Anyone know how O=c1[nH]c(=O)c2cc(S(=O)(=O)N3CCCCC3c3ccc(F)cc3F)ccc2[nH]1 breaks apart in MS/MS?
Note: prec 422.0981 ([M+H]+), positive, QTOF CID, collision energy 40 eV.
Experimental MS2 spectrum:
+++ > 30 %	161.0348 177.0297 224.9969
++ 5–30 %	106.0292 127.0356 134.0241 153.0512 198.1092
+ ≤ 5 %	133.0408 181.0828
